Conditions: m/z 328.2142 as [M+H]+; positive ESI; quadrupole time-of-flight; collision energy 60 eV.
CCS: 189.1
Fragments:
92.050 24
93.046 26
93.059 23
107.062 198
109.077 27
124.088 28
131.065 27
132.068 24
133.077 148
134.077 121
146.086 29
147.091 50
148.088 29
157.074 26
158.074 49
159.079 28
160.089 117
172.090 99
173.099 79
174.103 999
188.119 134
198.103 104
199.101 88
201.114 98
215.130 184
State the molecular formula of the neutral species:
C18H25N5O
Give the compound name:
2-[1-(4,6-dimethylpyrimidin-2-yl)-3,5-dimethyl-1H-pyrazol-4-yl]-N-(2-methylidenebutyl)acetamide
Proposed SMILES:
Cc1nn(-c2nc(C)cc(C)n2)c(C)c1CC(=O)NCC(=C)CC
